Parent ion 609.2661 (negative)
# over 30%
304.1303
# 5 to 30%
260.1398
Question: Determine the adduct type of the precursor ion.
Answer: [2M-H]-
Question: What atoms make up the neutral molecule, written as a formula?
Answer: C15H19N3O4
Question: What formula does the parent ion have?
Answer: C30H37N6O8-
Question: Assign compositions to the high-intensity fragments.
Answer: 304.1303 C15H18N3O4-; 260.1398 C14H18N3O2-
Question: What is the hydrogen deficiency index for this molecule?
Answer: 8
Question: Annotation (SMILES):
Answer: Cc1nn(C)c(C)c1C(C)C(=O)NCc1ccc(C(=O)O)o1
Question: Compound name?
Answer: 5-{[2-(1,3,5-trimethyl-1H-pyrazol-4-yl)propanamido]methyl}furan-2-carboxylic acid
Question: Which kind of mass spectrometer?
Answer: Bruker timsTOF Pro 2
Question: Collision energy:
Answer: 20 eV
Question: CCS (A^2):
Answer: 239.5
